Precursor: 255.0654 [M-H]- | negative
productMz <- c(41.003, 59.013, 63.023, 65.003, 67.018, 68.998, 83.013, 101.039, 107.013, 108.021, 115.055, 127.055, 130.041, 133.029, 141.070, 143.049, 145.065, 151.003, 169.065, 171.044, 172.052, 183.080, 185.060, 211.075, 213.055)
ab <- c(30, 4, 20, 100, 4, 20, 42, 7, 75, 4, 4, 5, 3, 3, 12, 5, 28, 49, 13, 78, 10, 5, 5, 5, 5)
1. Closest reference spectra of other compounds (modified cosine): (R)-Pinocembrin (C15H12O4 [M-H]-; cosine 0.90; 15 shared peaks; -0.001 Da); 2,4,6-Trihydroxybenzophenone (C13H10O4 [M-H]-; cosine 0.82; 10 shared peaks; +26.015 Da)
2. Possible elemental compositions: C10H13ClN4O2 (-0.1 ppm), C16H13FS (+1.9 ppm), C15H12O4 (-3.4 ppm), C6H14FN4O4P (-3.9 ppm); 15 CHNOPSFCl formulas within 5 ppm
3. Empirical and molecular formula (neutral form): C15H12O4
4. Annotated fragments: 211.075 C14H11O2-, 151.003 C7H3O4-, 133.029 C8H5O2-, 115.055 C9H7-, 108.021 C6H4O2-, 107.013 C6H3O2-, 101.039 C8H5-, 63.023 C5H3-
5. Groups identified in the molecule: ketone; phenol; benzene ring
6. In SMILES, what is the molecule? O=C(C=Cc1ccccc1)c1c(O)cc(O)cc1O
7. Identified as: Pinocembrin chalcone
8. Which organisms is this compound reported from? Populus szechuanica, Populus laurifolia, Piper lanceifolium and others
9. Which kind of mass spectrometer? Orbitrap ID-X
10. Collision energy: NCE 60
